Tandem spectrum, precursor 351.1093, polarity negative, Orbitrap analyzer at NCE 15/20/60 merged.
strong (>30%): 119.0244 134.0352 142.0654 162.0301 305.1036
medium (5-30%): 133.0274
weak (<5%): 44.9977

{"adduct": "[M+HCOO]-", "neutral_mass": "306.1117", "formula": "C17H14N4O2", "fragments": "305.1036 C17H13N4O2-, 162.0301 C7H4N3O2-, 142.0654 C10H8N-, 134.0352 C6H4N3O-, 133.0274 C6H3N3O-", "neutral_losses": "CH2O2 (formic acid from the adduct) to 305.1036", "groups": "benzene ring; pyridine; indole", "smiles": "O=c1ccc(-c2noc(CCc3c[nH]c4ccccc34)n2)c[nH]1", "name": "5-{5-[2-(1H-INDOL-3-YL)ETHYL]-1,2,4-OXADIAZOL-3-YL}-1,2-DIHYDROPYRIDIN-2-ONE"}
